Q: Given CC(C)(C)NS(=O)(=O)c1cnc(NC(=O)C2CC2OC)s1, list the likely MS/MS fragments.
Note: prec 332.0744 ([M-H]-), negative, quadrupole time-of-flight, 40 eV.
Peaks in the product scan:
strong (>30%): 95.9792 [C3N2S-] 136.0436 [C4H10NO2S-] 195.0234 [C8H7N2O2S-]
medium (5-30%): 63.9632 [O2S-] 112.9814 139.0517 197.0391 [C8H9N2O2S-] 212.0258
CCS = 179.7
